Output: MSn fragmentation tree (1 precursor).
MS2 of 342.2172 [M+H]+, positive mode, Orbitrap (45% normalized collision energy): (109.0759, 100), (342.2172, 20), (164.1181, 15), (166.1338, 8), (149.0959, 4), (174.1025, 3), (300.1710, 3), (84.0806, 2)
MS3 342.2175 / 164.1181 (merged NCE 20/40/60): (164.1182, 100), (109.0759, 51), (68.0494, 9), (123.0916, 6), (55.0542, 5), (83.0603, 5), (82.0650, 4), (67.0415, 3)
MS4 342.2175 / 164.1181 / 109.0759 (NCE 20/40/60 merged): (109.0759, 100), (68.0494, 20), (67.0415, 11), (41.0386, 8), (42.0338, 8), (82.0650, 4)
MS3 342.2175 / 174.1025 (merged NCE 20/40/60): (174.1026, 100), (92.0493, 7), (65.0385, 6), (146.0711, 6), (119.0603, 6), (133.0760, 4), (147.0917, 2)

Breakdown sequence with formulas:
C20H28N3O2+, minus C11H14O2 gives C9H14N3+, minus C3H5N gives C6H9N2+
C20H28N3O2+, minus C10H16O2 gives C10H12N3+
- Assigned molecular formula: C20H27N3O2
- Translate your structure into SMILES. CC(C)c1ccc(OCC(=O)N2CCC(c3cncn3C)CC2)cc1
